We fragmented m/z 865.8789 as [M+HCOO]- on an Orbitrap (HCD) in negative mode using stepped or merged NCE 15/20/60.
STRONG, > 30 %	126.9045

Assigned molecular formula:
C19H26I3N3O9
Marker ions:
126.9045 = iodide
Q: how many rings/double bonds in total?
7
So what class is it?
Benzene and substituted derivatives / Anilides
Elucidated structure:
CC(=O)N(CC(O)CO)c1c(I)c(C(=O)NCC(O)CO)c(I)c(C(=O)NCC(O)CO)c1I
Compound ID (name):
iohexol
